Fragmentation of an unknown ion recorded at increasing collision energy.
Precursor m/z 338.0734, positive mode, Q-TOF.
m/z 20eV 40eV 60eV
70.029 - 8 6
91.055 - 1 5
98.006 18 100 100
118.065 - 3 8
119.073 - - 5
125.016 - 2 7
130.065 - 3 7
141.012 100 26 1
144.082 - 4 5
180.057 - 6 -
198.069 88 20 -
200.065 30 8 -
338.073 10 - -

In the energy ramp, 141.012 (C5H5N2OS+) starts as the base peak and 98.006 (C4H4NS+) ends as it.
1. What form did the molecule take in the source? [M+H]+
2. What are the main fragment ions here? 198.069 C10H13ClNO+; 141.012 C5H5N2OS+; 98.006 C4H4NS+
3. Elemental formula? C15H16ClN3O2S
4. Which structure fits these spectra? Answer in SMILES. Clc1ccccc1C1CN(C(=O)NCc2nccs2)CCO1
5. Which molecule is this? 2-(2-chlorophenyl)-N-[(1,3-thiazol-2-yl)methyl]morpholine-4-carboxamide
